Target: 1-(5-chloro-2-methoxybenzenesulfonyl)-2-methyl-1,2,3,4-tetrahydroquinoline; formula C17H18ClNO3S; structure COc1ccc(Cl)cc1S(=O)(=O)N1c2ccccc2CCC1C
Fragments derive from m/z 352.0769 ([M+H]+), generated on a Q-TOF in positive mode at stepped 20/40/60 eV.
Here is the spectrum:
104.0497 16 C7H6N+
117.0576 6 C8H7N+
119.0860 6 C9H11+
132.0812 100 C9H10N+
146.0968 13 C10H12N+
147.1047 53 C10H13N+
162.0919 10
352.0778 18 C17H19ClNO3S+
